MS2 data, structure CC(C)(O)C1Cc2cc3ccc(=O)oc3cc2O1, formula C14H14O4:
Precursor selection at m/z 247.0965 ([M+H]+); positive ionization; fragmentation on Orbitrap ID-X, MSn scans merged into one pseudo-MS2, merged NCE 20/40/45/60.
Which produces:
65.039 | 19 C5H5+; 68.997 | 13; 77.039 | 8 C6H5+; 91.054 | 35 C7H7+; 103.054 | 6 C8H7+; 119.049 | 13 C8H7O+; 128.062 | 5 C10H8+; 147.044 | 13 C9H7O2+; 148.052 | 4 C9H8O2+; 157.065 | 4; 159.007 | 4; 175.039 | 57 C10H7O3+; 176.047 | 16 C10H8O3+; 185.060 | 4 C12H9O2+; 187.001 | 5; 213.055 | 16 C13H9O3+; 214.063 | 11 C13H10O3+; 229.086 | 38 C14H13O3+; 247.096 | 100 C14H15O4+
